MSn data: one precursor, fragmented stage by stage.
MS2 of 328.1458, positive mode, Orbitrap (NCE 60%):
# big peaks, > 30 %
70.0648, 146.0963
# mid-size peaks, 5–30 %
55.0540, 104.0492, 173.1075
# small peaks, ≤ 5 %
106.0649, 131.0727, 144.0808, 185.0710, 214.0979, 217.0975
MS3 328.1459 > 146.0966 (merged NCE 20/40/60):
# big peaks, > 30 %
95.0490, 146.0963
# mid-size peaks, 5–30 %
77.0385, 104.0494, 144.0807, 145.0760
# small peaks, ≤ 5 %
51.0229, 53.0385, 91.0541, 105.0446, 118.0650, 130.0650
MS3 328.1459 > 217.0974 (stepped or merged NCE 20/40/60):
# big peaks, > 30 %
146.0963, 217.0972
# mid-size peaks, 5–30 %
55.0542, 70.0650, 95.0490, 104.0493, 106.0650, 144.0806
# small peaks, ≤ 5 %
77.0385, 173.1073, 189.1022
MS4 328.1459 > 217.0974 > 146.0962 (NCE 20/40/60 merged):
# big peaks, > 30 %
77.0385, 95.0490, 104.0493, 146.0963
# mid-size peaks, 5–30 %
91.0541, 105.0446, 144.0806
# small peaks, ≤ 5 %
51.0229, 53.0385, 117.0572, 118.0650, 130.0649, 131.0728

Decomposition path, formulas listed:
C18H19FN3O2+ -(C8H7FN2O2)-> C10H12N+
C18H19FN3O2+ -(C6H6FN)-> C12H13N2O2+ -(C2HNO2)-> C10H12N+
1. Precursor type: [M+H]+
2. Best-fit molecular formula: C18H18FN3O2
3. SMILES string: O=C(Nc1cccc(F)c1)NC1CCCN(c2ccccc2)C1=O
